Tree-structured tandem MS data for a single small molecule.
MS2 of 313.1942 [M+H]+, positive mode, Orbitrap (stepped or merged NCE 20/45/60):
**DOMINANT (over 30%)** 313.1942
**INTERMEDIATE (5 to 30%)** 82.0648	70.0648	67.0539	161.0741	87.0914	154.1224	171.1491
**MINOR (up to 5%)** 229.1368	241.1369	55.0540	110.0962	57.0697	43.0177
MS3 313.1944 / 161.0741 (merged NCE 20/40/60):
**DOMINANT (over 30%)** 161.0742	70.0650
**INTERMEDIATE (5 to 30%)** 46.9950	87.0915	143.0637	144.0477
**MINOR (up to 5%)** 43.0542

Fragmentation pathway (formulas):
C16H29N2O2S+, minus C10H16O gives C6H13N2OS+
- Suggest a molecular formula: C16H28N2O2S
- Report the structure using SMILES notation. O=C(CSC1CCCC1)NC1CCN(C2CCOCC2)C1
